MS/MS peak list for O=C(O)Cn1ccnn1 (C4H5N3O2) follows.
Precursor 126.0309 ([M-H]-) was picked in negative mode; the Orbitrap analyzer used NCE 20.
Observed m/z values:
BIG PEAKS, 30-100%: [82.0405 54.0344]
MID-SIZE PEAKS, 5-30%: [126.0302 68.0249]
